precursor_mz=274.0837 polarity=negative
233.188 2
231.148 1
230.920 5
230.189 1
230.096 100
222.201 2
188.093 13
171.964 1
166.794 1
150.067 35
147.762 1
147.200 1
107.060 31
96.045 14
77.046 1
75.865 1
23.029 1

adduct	[M-H]-
neutral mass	275.0906
candidate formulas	C13H13N3O4 (+1.3 ppm), C6H19ClN5O3P (-1.6 ppm), C11H15F2N3OS (+2.1 ppm); 28 CHNOPSFCl formulas within 10 ppm
formula	C13H13N3O4
groups	carboxylic acid; amide; furan; pyrazole
smiles	O=C(NCc1ccc(C(=O)O)o1)c1cc(C2CC2)[nH]n1
instrument	Bruker timsTOF Pro 2
collision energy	20 eV
